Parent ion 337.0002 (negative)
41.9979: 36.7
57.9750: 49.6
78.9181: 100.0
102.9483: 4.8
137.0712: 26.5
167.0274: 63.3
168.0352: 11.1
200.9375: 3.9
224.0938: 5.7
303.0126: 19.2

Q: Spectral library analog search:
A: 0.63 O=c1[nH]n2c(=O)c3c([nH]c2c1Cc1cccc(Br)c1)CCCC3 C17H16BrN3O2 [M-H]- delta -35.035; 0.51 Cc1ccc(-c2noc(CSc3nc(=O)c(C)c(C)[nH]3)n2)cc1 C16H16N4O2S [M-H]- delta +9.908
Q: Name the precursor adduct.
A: [M-H]-
Q: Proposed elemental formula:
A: C14H15BrN2OS
Q: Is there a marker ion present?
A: 78.9181 = bromide, 41.9979 = cyanate
Q: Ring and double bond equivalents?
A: 8
Q: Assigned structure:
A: c1cc(CSc2nc(=O)c(CC)c(C)[nH]2)ccc1Br
Q: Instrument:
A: Orbitrap ID-X
Q: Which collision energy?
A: NCE 60%
